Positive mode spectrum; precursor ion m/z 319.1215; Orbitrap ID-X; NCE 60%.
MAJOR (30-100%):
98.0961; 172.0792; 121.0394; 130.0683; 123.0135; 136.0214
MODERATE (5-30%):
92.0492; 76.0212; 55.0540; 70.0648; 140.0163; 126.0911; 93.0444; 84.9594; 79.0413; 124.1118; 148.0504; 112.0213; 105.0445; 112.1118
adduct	[M+H]+
formula	C15H18N4O2S
smiles	O=C(CSc1nnc(-c2ccncc2)o1)N1CCCCCC1
